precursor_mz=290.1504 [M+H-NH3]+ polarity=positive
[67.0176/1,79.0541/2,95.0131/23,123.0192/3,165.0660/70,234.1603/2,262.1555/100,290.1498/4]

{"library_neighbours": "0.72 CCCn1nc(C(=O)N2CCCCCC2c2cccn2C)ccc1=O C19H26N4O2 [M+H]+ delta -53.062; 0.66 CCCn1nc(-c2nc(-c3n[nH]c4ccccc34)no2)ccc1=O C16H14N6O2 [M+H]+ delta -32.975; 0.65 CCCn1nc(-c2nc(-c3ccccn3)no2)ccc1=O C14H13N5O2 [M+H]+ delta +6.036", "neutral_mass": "306.1692", "formula": "C15H22N4O3", "groups": "amide", "smiles": "CCCn1nc(C(=O)N(C)C2(C(N)=O)CCCC2)ccc1=O", "instrument": "Bruker timsTOF Pro 2", "collision_energy": "20/40/60 eV combined", "ccs": "167.2"}
